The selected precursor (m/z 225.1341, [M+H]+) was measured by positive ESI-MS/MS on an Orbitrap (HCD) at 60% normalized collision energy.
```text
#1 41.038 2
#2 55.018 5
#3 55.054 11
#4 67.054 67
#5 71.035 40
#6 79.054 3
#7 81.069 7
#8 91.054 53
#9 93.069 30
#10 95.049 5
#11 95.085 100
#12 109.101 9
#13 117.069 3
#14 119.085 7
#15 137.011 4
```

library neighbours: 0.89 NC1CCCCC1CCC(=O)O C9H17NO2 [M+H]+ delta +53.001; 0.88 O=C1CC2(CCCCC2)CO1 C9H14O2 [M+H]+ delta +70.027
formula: C10H16N4O2
class: Organoheterocyclic compounds > Azoles > Tetrazoles
smiles: O=C(O)CC1(Cn2cnnn2)CCCCC1
